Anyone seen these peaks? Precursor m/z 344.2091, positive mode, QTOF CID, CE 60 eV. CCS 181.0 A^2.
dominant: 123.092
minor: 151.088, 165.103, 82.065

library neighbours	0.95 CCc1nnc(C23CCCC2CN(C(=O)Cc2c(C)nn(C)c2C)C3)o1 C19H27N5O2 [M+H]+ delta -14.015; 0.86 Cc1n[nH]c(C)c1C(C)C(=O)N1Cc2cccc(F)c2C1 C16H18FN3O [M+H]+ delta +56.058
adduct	[M+H]+
formula	C18H25N5O2
precursor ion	C18H26N5O2+
smiles	n1nc(C23CCCC2CN(C(=O)Cc2c(C)nn(C)c2C)C3)oc1C
